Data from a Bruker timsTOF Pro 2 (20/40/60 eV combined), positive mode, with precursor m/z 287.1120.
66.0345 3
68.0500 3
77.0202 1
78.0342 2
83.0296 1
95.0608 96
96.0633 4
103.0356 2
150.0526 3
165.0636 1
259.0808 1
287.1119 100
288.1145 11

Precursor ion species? [M+H]+. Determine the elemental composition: C12H13F3N4O. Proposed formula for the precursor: C12H14F3N4O+. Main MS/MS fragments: 95.0608 C5H7N2+. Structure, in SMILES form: Cc1ccn(Cc2nc(C3(C(F)(F)F)CCC3)no2)n1. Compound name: 5-[(3-methyl-1H-pyrazol-1-yl)methyl]-3-[1-(trifluoromethyl)cyclobutyl]-1,2,4-oxadiazole.
